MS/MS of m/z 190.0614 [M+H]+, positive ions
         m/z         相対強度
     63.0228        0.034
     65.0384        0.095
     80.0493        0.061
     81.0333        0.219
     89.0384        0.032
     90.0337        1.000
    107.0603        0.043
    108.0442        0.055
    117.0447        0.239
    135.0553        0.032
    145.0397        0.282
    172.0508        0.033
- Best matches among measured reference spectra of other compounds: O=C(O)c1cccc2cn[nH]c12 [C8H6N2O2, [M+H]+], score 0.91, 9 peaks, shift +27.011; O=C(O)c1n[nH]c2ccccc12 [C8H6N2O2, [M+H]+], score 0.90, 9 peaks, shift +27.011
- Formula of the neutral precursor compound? C9H7N3O2
- Peak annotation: 172.0508 C9H6N3O+, 89.0384 C7H5+
- Parent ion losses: H2O (water) to 172.0508
- 2D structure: O=C(O)c1ccccc1-n1cncn1
- Instrument: Orbitrap ID-X
- Collision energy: NCE 60%
